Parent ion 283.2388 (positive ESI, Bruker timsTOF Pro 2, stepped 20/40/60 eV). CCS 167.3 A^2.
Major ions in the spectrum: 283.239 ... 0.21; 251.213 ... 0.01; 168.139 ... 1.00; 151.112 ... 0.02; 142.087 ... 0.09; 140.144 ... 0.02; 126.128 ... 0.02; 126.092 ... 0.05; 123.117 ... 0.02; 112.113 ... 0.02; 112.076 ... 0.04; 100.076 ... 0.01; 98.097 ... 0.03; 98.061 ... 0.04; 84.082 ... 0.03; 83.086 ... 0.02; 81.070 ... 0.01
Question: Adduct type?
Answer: [M+H]+
Question: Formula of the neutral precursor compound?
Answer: C16H30N2O2
Question: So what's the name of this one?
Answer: 1-[2-(2,2-dimethylpropyl)pyrrolidine-1-carbonyl]-4-methoxypiperidine
Question: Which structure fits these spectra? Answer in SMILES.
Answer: COC1CCN(C(=O)N2CCCC2CC(C)(C)C)CC1
